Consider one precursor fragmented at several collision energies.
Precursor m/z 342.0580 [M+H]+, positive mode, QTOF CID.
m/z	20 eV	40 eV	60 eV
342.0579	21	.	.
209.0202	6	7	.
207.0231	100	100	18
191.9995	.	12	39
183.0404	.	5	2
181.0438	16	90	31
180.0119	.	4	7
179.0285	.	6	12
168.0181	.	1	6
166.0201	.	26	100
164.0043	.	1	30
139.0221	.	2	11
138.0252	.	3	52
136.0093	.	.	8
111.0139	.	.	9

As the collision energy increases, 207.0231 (C9H7N2O2S+) gives way to 166.0201 (C7H6N2OS+) as the dominant ion.
1. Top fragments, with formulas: 207.0231 C9H7N2O2S+; 191.9995 C8H4N2O2S+; 181.0438 C8H9N2OS+; 179.0285 C8H7N2OS+; 166.0201 C7H6N2OS+; 164.0043 C7H4N2OS+; 138.0252 C6H6N2S+
2. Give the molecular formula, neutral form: C13H15N3O4S2
3. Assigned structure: COc1ccc2nc(NC(=O)NC3CCS(=O)(=O)C3)sc2c1
